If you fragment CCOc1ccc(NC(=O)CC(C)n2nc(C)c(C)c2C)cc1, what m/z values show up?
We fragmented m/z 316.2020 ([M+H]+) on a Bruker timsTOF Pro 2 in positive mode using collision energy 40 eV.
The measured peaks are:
**abundant** 111.092 [C6H11N2+], 137.108 [C8H13N2+], 206.118 [C12H16NO2+]
**less abundant** 69.033 [C4H5O+], 108.045 [C6H6NO+], 110.060 [C6H8NO+], 136.076 [C8H10NO+], 138.092 [C8H12NO+], 179.119 [C10H15N2O+], 188.107 [C12H14NO+]
Ion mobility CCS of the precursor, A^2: 185.0
